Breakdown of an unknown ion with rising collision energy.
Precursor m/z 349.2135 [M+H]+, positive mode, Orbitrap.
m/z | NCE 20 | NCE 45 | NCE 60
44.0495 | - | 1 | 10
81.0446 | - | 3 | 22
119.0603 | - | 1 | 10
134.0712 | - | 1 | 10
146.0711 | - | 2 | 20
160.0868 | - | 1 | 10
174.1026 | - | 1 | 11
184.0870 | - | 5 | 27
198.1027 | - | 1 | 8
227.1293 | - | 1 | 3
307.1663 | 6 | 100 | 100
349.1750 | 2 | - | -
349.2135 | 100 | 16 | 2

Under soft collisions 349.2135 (C20H25N6+) leads; under hard collisions 307.1663 (C17H19N6+) leads.
Major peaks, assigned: 307.1663 C17H19N6+, 184.0870 C11H10N3+, 174.1026 C10H12N3+, 146.0711 C8H8N3+, 119.0603 C7H7N2+, 81.0446 C4H5N2+
What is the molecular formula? C20H24N6
Predicted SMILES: CC(C)n1c(N2CC3CN(c4ccncn4)CC3C2)nc2ccccc21
Any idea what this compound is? 1-(propan-2-yl)-2-[5-(pyrimidin-4-yl)-octahydropyrrolo[3,4-c]pyrrol-2-yl]-1H-1,3-benzodiazole
